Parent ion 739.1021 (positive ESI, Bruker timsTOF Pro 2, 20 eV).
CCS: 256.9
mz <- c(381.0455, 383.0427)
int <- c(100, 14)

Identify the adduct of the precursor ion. [2M+Na]+
Identify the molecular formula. C16H14N4O2S2
